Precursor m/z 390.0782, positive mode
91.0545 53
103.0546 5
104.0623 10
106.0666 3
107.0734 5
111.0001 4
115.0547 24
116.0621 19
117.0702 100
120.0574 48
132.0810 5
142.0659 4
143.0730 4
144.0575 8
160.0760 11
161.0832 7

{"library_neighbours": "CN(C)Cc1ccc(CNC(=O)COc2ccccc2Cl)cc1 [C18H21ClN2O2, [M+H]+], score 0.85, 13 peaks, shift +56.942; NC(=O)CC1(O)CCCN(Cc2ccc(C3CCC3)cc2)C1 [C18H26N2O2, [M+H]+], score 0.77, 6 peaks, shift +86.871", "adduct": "[M+H]+", "candidate_formulas": "C12H17Cl2N9S (+1.2 ppm), C9H19F4N3O5S2 (+1.8 ppm), C19H17Cl2N3O2 (+2.9 ppm), C16H21FNO3PS2 (+6.4 ppm), C12H22Cl2FN5S2 (+8.1 ppm); 179 CHNOPSFCl formulas within 10 ppm", "formula": "C19H17Cl2N3O2", "fragments": "160.0760 C10H10NO+; 104.0623 C8H8+; 91.0545 C7H7+", "groups": "amide, benzene ring, pyrazole, aryl chloride", "smiles": "O=C(COc1ccc(Cl)cc1Cl)NCc1ccc(Cn2cccn2)cc1", "instrument": "Bruker timsTOF Pro 2", "collision_energy": "60 eV", "ccs": "190.0"}
